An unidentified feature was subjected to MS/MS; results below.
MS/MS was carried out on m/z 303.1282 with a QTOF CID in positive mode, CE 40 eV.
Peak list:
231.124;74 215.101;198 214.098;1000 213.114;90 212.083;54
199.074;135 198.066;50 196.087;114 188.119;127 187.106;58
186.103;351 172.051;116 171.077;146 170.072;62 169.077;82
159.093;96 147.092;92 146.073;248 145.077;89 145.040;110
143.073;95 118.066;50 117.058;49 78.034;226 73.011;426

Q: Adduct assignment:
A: [M+H]+
Q: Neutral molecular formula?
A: C15H18N4OS
Q: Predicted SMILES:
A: CC(C)c1c(C(=O)NC2CSC2)cnn1-c1ccccn1
Q: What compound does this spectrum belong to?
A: 5-(propan-2-yl)-1-(pyridin-2-yl)-N-(thietan-3-yl)-1H-pyrazole-4-carboxamide
